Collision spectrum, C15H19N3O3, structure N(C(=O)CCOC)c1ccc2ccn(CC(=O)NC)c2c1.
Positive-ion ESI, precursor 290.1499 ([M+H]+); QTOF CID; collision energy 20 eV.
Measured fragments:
- 204.1137 100
- 231.1138 34
- 259.1099 20
- 145.0771 14
- 199.0874 8
- 290.1509 7
- 258.1247 6
- 227.0819 5
- 216.1137 4
- 173.0720 3
- 202.0982 2
